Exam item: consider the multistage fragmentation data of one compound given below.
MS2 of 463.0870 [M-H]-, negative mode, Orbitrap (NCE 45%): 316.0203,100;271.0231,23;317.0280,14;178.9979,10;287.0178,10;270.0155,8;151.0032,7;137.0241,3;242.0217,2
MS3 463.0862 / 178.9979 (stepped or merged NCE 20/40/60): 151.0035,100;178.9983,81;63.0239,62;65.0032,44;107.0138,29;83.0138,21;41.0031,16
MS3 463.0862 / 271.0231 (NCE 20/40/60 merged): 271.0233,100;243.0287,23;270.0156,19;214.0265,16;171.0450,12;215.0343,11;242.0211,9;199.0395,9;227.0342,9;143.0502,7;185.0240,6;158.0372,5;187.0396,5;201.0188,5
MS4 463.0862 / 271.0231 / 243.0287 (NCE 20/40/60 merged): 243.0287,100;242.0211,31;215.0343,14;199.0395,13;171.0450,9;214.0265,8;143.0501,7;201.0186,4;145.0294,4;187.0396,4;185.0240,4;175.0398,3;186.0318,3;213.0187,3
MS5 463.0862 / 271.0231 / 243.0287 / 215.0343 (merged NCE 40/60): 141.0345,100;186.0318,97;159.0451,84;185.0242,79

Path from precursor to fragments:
C21H19O12-, minus C7H12O6 gives C14H7O6-, minus CO gives C13H7O5-, minus CO gives C12H7O4-
Best-fit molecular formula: C21H20O12. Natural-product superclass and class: Shikimates and Phenylpropanoids; Flavonoids; Flavonols. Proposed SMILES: c1c(-c2oc3cc(O)cc(O)c3c(=O)c2OC2OC(C)C(O)C(O)C2O)cc(O)c(O)c1O. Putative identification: Myricitrin. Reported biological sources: Morella rubra, Vicia faba, among others.
